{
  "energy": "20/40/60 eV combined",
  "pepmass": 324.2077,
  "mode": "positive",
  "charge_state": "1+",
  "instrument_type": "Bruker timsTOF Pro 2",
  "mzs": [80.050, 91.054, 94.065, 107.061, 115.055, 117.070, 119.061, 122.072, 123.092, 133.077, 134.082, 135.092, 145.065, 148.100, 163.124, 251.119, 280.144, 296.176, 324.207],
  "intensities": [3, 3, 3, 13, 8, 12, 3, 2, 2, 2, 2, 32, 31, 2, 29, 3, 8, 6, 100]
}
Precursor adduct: [M+H]+
Monoisotopic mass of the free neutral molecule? 323.1998
Parent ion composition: C20H26N3O+
For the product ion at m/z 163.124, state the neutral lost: C10H11NO
Hallmark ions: 91.054 = benzyl/tropylium
What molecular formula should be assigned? C20H25N3O
Please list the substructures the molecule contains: amide, aniline nitrogen, benzene ring, pyridine
What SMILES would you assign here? CCN(CC)c1ccc(CNC(=O)c2ccc3c(c2)CCC3)cn1
